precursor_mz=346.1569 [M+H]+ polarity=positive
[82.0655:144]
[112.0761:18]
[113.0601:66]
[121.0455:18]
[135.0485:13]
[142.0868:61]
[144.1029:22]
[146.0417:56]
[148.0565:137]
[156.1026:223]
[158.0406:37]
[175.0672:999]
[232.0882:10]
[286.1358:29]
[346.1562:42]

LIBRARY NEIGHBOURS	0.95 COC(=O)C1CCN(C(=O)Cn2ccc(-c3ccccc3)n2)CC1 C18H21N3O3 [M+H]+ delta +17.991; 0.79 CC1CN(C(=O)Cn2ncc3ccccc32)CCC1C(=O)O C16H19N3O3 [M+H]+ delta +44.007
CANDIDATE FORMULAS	C18H20FN3O3 (+2.2 ppm), C13H26F2NO5P (-5.9 ppm), C15H21F6NO (-9.0 ppm), C9H24ClN7O5 (-9.0 ppm); 59 CHNOPSFCl formulas within 10 ppm
FORMULA	C18H20FN3O3
SMILES	COC(=O)C1CCN(C(=O)Cn2ccc(-c3ccc(F)cc3)n2)CC1
NAME	methyl 1-{2-[3-(4-fluorophenyl)-1H-pyrazol-1-yl]acetyl}piperidine-4-carboxylate
INSTRUMENT	Bruker timsTOF Pro 2
COLLISION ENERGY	40 eV
CCS	181.5
